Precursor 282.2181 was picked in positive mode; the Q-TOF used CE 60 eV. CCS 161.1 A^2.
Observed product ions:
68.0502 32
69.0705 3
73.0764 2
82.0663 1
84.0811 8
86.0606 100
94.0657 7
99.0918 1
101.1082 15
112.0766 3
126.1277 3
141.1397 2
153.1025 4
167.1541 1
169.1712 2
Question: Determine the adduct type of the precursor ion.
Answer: [M+H]+
Question: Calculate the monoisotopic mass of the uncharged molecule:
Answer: 281.2103
Question: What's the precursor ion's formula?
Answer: C15H28N3O2+
Question: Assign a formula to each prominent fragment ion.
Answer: 101.1082 C5H13N2+; 86.0606 C4H8NO+; 68.0502 C4H6N+
Question: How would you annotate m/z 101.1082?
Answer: C5H13N2+
Question: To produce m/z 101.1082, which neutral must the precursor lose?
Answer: C10H15NO2
Question: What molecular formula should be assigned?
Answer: C15H27N3O2
Question: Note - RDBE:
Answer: 4
Question: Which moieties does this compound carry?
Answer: amide; alcohol; secondary amine; tertiary amine; pyrrolidine
Question: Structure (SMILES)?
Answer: O=C(C1CC(O)CN1)N1CCCN(C2CCCC2)CC1
